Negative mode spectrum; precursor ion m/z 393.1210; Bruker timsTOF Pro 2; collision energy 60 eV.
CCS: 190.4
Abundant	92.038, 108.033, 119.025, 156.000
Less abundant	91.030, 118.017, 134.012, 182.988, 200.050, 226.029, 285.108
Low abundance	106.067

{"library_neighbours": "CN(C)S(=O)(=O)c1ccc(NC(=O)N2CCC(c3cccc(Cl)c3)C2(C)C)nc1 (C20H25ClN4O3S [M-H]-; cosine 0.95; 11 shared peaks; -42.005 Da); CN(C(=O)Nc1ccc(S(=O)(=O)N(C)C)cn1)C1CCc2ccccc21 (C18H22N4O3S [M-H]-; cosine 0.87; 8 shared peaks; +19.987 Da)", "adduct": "[M-H]-", "candidate_formulas": "C15H21F3N4O3S (-0.9 ppm), C12H23Cl2F3N6O (+5.1 ppm), C15H24F2N4O2S2 (-6.6 ppm), C17H25Cl2F5 (+7.4 ppm), C15H16F2N8O3 (-7.8 ppm); 159 CHNOPSFCl formulas within 10 ppm", "formula": "C15H21F3N4O3S", "smiles": "C1CC(C(F)(F)F)C(C)(C)N1C(=O)Nc1ccc(S(=O)(=O)N(C)C)cn1"}
